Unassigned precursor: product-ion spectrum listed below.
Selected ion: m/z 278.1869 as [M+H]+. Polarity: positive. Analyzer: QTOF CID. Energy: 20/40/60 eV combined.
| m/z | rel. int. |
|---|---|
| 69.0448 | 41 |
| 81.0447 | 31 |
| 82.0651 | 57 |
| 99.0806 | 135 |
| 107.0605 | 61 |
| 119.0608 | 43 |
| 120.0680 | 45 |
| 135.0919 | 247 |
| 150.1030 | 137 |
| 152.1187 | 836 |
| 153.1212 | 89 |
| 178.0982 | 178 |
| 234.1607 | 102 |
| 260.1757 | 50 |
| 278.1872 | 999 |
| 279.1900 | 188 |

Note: [M+H]+ assumed; M = 278.1869 - 1.0073 = 277.1796 Da.
Exam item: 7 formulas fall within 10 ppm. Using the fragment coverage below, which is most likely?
C8H23N9S -0.3 ppm, 43%
C15H23N3O2 +2.2 ppm, 88%
C10H24ClN7 +5.2 ppm, 17%
C8H20FN9O +7.7 ppm, 70%
Most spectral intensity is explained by C15H23N3O2; it sits at +2.2 ppm with RDBE 6.
Product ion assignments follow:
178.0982 C9H12N3O+, loss of C6H12O
152.1187 C8H14N3+, loss of C7H10O2
150.1030 C8H12N3+, loss of C7H12O2
135.0919 C8H11N2+, loss of C7H13NO2
99.0806 C6H11O+, loss of C9H13N3O
Cleaved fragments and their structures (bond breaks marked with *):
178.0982 *C(=O)N1CCC(c2ncc[nH]2)CC1
152.1187 *N1CCC(c2ncc[nH]2)CC1
150.1030 *N1CCC(c2ncc[nH]2)CC1
135.0919 *CCC(CC*)c1ncc[nH]1
Matched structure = 4-(1H-imidazol-2-yl)-1-(2-methyloxane-3-carbonyl)piperidine, C15H23N3O2, CC1OCCCC1C(=O)N1CCC(c2ncc[nH]2)CC1
